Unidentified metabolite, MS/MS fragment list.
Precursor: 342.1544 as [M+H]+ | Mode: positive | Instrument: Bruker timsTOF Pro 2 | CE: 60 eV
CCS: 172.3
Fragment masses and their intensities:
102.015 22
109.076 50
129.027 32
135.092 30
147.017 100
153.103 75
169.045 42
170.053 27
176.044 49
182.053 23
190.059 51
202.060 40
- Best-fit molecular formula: C15H18F3N5O
- Any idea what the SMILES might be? Cc1cc(C)n(CC2CN(c3nccc(C(F)(F)F)n3)CCO2)n1
